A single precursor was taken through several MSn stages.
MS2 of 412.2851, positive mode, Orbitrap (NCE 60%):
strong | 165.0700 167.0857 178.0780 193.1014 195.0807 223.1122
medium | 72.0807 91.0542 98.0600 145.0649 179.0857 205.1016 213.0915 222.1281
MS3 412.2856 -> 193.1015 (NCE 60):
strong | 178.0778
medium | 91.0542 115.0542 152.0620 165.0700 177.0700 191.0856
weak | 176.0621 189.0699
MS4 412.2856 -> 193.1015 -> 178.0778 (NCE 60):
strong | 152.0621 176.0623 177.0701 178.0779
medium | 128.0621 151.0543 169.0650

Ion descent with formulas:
C26H38NO3+ -(C11H25NO3)-> C15H13+ -(CH3)-> C14H10+
Adduct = [M+H]+
Formula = C26H37NO3
Class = Benzene and substituted derivatives / Diphenylmethanes
Smiles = CC(C)C(=O)Oc1ccc(CO)cc1C(CCN(C(C)C)C(C)C)c1ccccc1
Name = Fesoterodine
